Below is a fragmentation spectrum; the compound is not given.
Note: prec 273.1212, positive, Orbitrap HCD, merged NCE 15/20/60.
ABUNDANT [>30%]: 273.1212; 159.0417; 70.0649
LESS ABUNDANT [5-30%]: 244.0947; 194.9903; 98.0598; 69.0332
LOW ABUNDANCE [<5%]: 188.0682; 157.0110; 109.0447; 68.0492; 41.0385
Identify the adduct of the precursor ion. [M+H]+
Neutral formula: C13H15F3N2O
Connectivity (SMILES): O=C(NCc1cccc(C(F)(F)F)c1)C1CCNC1
